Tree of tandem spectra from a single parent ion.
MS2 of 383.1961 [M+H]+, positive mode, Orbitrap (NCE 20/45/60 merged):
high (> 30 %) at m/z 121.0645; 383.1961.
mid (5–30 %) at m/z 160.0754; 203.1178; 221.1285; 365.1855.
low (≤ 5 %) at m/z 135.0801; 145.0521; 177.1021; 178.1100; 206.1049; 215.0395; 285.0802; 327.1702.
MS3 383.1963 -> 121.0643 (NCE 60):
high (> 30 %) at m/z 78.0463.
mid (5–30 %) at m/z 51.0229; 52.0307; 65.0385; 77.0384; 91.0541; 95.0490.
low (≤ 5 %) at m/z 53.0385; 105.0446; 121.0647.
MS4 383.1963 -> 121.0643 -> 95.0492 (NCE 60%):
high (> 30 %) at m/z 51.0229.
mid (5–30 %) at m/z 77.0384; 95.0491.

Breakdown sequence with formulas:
C22H27N2O4+ -(C14H18N2O3)-> C8H9O+ -(C2H2)-> C6H7O+
Which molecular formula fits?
C22H26N2O4
Translate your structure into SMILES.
COc1ccc(NC(=O)CCc2ccc(OC)cc2)cc1N1CCCCC1=O
